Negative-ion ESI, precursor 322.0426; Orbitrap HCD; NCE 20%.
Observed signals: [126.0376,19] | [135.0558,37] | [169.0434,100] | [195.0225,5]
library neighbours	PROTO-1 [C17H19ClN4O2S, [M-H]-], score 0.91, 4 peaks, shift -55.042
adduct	[M-H]-
neutral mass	323.0495
candidate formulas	C12H8ClF2N7 (+0.3 ppm), C11H9N5O7 (-1.0 ppm), C14H14ClN3O2S (+1.1 ppm), C12H16ClFNO4P (+2.9 ppm); 42 CHNOPSFCl formulas within 5 ppm
formula	C14H14ClN3O2S
fragments	169.0434 C7H9N2OS-; 135.0558 C7H7N2O-
smiles	Cc1sc(NC(=O)Nc2ccc(Cl)cc2)c(C(N)=O)c1C
